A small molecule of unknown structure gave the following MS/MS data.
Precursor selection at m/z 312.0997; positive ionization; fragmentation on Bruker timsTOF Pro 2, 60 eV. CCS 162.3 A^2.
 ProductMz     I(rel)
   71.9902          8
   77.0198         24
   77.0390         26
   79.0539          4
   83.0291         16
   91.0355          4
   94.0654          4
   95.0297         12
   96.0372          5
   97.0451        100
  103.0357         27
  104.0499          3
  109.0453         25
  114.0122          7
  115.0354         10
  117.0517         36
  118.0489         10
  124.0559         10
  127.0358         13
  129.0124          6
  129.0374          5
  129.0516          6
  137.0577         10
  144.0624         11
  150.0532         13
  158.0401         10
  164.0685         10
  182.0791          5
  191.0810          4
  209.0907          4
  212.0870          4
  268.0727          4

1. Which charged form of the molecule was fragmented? [M+H]+
2. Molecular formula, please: C11H16F3N3O2S
3. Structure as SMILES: COCc1nnc(N2CCC(CO)(C(F)(F)F)CC2)s1
